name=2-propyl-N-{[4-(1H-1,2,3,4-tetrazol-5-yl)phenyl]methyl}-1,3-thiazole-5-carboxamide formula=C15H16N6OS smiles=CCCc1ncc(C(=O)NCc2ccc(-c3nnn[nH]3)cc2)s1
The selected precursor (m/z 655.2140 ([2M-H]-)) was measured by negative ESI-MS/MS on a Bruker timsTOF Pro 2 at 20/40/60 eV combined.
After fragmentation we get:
	327.105; 100 C15H15N6OS-
	169.042; 25
	299.098; 13
